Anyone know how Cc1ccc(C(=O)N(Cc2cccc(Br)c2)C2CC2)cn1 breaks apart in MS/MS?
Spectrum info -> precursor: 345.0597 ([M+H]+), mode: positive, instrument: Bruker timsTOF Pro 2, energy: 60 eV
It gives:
strong (>30%): 93.058 [C6H7N+] 161.072 [C9H9N2O+]
medium (5-30%): 92.050 [C6H6N+] 120.081 90.047 [C7H6+] 168.965 [C7H6Br+] 133.076 [C8H9N2+]
CCS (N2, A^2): 176.4
